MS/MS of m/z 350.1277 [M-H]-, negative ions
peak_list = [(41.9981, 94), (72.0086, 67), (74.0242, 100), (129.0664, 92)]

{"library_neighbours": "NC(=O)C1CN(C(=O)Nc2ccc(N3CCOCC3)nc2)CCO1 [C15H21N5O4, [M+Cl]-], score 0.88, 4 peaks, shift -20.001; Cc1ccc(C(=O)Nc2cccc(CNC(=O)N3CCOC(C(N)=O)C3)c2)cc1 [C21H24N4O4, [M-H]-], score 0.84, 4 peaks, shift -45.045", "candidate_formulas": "C17H22ClN3O3 (0.0 ppm), C10H22ClN9OS (-1.9 ppm), C15H21N5O3S (-4.4 ppm); 30 CHNOPSFCl formulas within 5 ppm", "formula": "C17H22ClN3O3", "fragments": "129.0664 C5H9N2O2-, 74.0242 C2H4NO2-, 41.9981 CNO-", "smiles": "NC(=O)C1CN(C(=O)NCC2(c3ccc(Cl)cc3)CCC2)CCO1", "instrument": "Orbitrap ID-X", "collision_energy": "NCE 60"}
